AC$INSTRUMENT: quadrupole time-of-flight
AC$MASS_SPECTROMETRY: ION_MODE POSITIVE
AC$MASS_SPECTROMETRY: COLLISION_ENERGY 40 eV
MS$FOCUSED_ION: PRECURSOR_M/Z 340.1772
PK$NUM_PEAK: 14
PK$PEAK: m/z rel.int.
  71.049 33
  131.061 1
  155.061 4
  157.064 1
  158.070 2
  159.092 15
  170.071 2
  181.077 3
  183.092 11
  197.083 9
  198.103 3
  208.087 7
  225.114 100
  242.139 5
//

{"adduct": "[M+H]+", "candidate_formulas": "C9H23FN9O2P (+0.8 ppm), C18H21N5O2 (+1.2 ppm), C10H22F5N5O2 (+1.6 ppm), C17H26ClN3O2 (-4.2 ppm), C14H27ClFN3O3 (-7.6 ppm); 33 CHNOPSFCl formulas within 10 ppm", "formula": "C18H21N5O2", "smiles": "c1cccc(-n2nc(CCCNC(=O)C3CCCO3)c(C#N)c2N)c1"}
